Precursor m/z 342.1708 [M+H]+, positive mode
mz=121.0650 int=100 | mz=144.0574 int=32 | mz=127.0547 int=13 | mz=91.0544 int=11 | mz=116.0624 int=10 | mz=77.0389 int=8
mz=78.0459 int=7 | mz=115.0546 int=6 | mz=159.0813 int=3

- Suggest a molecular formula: C20H23NO4
- Annotated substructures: amide, alcohol, methoxy, benzene ring, pyrrolidine
- Structure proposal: COc1ccc(CC(=O)N2CC(O)CC2c2cccc(OC)c2)cc1
- What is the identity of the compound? 1-[4-hydroxy-2-(3-methoxyphenyl)pyrrolidin-1-yl]-2-(4-methoxyphenyl)ethan-1-one
- Instrument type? Bruker timsTOF Pro 2
- Which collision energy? 60 eV
- CCS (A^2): 184.4
